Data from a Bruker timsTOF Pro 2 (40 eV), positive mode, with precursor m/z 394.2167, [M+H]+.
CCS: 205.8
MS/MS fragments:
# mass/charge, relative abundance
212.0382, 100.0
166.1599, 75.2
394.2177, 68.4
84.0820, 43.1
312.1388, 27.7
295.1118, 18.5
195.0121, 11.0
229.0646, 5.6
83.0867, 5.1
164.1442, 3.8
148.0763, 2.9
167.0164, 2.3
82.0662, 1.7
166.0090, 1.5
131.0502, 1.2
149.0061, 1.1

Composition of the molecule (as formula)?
C20H31N3O3S
Assigned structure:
Cc1cc(C(=O)NC2CCN(C3CCCCC3)CC2)cc(S(N)(=O)=O)c1C
